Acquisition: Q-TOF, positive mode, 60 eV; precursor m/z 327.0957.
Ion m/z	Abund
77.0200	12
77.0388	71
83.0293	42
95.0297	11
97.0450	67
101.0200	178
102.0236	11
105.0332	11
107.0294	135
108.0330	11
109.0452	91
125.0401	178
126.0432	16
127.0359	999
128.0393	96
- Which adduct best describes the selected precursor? [M+H]+
- Neutral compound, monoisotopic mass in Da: 326.0878
- Top-ranked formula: C15H13F3N2O3
- Which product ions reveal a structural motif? 109.0452 = fluorobenzyl, 77.0388 = phenyl
- Tentative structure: O=c1c2c(ncn1Cc1cc(F)ccc1OC(F)F)CCOC2
